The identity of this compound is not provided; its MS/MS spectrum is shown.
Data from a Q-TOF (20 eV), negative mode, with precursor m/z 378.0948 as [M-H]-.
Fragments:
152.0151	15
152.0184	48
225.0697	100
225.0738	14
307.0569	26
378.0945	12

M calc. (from [M-H]-): 378.0948 + 1.0073 = 379.1021 Da
132 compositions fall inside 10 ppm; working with C17H21N3O3S2 (-0.9 ppm; RDBE 9).
Explaining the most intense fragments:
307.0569 C14H15N2O2S2-, loss of C3H5NO
225.0697 C10H13N2O2S-, loss of C7H7NOS
152.0184 C7H6NOS-, loss of C10H14N2O2S
Candidate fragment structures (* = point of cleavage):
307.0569 *c1ccc(S(=O)(=O)N(C2CC2)C(C)c2ccccn2)s1
225.0697 *S(=O)(=O)N(C1CC1)C(C)c1ccccn1
152.0184 *c1ccc(CNC(C)=O)s1
The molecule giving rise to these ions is O=S(=O)(c1ccc(CNC(C)=O)s1)N(C1CC1)C(C)c1ccccn1 (C17H21N3O3S2).
